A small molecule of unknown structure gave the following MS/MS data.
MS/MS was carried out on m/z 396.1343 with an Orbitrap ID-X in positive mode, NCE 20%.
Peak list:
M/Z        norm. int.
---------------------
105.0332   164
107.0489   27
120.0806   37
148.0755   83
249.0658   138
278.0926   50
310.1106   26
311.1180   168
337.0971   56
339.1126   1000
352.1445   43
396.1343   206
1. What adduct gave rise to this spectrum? [M+H]+
2. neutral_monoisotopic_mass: 395.1270
3. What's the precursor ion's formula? C24H18N3O3+
4. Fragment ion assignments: 352.1445 C23H18N3O+, 339.1126 C22H15N2O2+, 337.0971 C22H13N2O2+, 311.1180 C21H15N2O+, 278.0926 C16H12N3O2+, 249.0658 C15H9N2O2+, 148.0755 C9H10NO+, 105.0332 C7H5O+
5. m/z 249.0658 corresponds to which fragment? C15H9N2O2+
6. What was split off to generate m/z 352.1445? CO2
7. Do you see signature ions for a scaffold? 105.0332 = benzoyl
8. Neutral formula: C24H17N3O3
9. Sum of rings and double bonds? 18
10. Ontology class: Pyrimidodiazepines
11. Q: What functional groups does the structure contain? lactam, benzene ring, pyrimidine, epoxide
12. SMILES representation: CN1C(=O)c2ccccc2-n2c(nc3ccccc3c2=O)C12OC2c1ccccc1
